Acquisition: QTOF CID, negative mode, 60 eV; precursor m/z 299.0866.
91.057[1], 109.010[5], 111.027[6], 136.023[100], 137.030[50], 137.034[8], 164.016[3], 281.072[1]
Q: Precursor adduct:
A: [M-H]-
Q: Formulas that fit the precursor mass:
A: C16H16N2O2S (+2.1 ppm), C10H18F2N2O4S (-5.5 ppm), C13H14F2N2O4 (+5.7 ppm), C10H19Cl2FN4O (+6.3 ppm), C8H13ClN10O (-7.9 ppm); 48 CHNOPSFCl formulas within 10 ppm
Q: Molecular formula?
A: C16H16N2O2S
Q: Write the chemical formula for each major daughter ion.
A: 137.030 C7H7NS-; 136.023 C7H6NS-
Q: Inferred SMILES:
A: O=C(Nc1sc2c(c1C(N)=O)CCC2)c1ccccc1C
Q: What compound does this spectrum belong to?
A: 2-(2-methylbenzamido)-4H,5H,6H-cyclopenta[b]thiophene-3-carboxamide
